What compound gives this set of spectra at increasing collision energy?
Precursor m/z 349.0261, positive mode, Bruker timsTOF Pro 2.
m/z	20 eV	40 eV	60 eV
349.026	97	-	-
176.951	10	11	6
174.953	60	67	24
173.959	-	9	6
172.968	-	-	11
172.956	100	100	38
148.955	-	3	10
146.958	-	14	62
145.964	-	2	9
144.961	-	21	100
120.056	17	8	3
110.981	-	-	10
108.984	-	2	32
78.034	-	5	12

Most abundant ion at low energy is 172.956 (C7H3Cl2O+); at high energy it is 144.961 (C6H3Cl2+).
Adduct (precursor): [M+H]+. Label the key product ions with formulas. 172.956 C7H3Cl2O+, 144.961 C6H3Cl2+, 120.056 C6H6N3+, 108.984 C6H2Cl+, 78.034 C5H4N+. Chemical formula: C15H10Cl2N4O2. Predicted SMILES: O=C(NCc1nc(-c2ccccn2)no1)c1ccc(Cl)c(Cl)c1. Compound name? 3,4-dichloro-N-{[3-(pyridin-2-yl)-1,2,4-oxadiazol-5-yl]methyl}benzamide.
